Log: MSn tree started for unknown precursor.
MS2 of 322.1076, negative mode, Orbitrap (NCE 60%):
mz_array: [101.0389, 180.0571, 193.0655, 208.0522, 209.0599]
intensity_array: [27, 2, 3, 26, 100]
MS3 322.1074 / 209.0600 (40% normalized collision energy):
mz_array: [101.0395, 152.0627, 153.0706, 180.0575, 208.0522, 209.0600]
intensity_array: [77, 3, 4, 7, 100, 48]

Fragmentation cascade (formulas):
C19H16NO4-, minus C5H7NO2 gives C14H9O2-
How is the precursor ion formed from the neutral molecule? [M-H]-
Neutral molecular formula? C19H17NO4
Structure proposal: O=C(c1c(-c2ccccc2)oc2ccc(O)cc12)N1CCOCC1
